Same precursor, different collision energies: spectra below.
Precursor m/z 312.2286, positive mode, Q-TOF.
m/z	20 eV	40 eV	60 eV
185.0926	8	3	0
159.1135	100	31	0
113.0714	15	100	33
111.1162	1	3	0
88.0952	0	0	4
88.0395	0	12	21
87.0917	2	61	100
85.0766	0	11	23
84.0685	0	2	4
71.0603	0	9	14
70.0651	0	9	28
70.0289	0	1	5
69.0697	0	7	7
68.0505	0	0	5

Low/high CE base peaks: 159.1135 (C7H15N2O2+) / 87.0917 (C4H11N2+).
- Selected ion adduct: [M+H]+
- MolecularFormula: C16H29N3O3
- Annotation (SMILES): CCOC(=O)N1CCN(C(=O)NC2CCC(C)CC2C)CC1
